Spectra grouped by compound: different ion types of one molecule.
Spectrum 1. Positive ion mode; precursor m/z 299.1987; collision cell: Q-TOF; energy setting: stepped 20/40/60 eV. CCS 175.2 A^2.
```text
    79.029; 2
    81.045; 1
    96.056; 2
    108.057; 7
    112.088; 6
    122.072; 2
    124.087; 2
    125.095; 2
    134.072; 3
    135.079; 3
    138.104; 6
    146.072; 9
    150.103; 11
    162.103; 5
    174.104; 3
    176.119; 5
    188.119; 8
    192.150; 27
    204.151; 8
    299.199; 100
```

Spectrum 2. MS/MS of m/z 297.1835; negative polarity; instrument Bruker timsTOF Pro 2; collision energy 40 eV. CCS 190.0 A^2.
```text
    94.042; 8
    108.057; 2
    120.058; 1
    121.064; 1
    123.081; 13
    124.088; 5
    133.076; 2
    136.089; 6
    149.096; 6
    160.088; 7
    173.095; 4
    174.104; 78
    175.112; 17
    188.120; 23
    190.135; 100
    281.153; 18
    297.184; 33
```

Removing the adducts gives 298.1914 from 299.1987 as [M+H]+; 298.1908 from 297.1835 as [M-H]-.
FORMULA: C16H22N6
FRAGMENTS: from the [M+H]+ precursor, 204.151 C12H18N3+, 192.150 C11H18N3+, 188.119 C11H14N3+, 150.103 C8H12N3+, 146.072 C8H8N3+
SMILES: CC(C)c1n[nH]c(C2CN(c3cnccn3)CC2C2CC2)n1
